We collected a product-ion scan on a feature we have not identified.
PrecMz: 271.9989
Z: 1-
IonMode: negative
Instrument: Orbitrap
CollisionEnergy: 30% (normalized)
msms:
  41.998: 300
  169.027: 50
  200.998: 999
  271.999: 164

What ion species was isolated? [M-H]-. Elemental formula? C11H6F3NO2S. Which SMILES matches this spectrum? O=C1NC(=O)C(=Cc2cccc(C(F)(F)F)c2)S1. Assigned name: TCS-PIM-1-4a.
